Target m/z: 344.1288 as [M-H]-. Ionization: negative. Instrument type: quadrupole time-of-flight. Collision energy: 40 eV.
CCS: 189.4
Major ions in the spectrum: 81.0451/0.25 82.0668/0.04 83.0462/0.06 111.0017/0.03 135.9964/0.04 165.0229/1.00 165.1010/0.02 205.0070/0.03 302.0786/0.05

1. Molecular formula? C17H20ClN5O
2. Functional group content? amide, benzene ring, imidazole, pyrazole, aryl chloride
3. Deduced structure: Cc1cc(C(=O)NCc2nc3cc(Cl)ccc3n2C)nn1C(C)C
